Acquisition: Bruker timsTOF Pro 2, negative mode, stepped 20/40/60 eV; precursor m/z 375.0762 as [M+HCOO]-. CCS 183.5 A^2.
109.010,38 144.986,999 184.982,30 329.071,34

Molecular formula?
C14H16ClFN2O4
Neutral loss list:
CH2O2 (formic acid from the adduct) to 329.071
Annotation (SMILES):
O(C)C1CC(C(N)=O)N(C(=O)COc2ccc(F)c(Cl)c2)C1
